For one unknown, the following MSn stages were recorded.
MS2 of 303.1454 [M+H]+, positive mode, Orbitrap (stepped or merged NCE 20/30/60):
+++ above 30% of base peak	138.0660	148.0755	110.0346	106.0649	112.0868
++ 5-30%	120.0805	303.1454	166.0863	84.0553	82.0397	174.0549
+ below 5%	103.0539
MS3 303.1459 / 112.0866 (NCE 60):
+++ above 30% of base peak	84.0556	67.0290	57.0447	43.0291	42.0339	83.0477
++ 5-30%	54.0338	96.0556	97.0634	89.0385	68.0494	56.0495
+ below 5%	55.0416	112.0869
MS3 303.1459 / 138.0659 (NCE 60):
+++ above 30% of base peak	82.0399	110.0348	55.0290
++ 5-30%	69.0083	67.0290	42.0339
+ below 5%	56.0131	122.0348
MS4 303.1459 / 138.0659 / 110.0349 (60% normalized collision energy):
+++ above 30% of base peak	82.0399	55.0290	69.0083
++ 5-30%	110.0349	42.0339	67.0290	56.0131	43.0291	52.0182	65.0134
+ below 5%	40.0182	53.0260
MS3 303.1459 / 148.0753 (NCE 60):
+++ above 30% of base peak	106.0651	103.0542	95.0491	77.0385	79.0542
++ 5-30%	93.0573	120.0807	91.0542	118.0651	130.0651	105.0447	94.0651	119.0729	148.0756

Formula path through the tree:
C15H19N4O3+, minus C10H9NO3 gives C5H10N3+
C15H19N4O3+, minus C9H11NO2 gives C6H8N3O+, minus C2H4 gives C4H4N3O+
C15H19N4O3+, minus C6H9N3O2 gives C9H10NO+
FORMULA: C15H18N4O3
SMILES: CCn1ccc(NC(=O)Nc2cccc(CCC(=O)O)c2)n1
